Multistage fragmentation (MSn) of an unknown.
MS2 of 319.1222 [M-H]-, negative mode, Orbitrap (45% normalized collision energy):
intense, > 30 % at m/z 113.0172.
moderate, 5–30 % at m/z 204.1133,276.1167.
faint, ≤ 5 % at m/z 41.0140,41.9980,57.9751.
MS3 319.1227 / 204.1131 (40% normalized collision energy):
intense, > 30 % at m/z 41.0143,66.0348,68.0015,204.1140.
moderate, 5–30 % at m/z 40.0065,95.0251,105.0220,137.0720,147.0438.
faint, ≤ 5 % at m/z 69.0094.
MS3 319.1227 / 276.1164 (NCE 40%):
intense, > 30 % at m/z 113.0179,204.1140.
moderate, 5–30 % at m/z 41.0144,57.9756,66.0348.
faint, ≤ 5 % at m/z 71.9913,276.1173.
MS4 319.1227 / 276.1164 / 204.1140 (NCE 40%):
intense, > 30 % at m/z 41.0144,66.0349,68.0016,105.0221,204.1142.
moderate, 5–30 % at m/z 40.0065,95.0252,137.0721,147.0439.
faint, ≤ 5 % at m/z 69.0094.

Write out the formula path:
C15H19N4O2S-, minus CHNO gives C14H18N3OS-
What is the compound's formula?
C15H20N4O2S
Name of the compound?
N-[4-(2-amino-2-oxoethyl)-1,3-thiazol-2-yl]-4-methyl-2-(1H-pyrrol-1-yl)pentanamide
Any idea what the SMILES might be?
CC(C)CC(C(=O)Nc1nc(CC(N)=O)cs1)n1cccc1
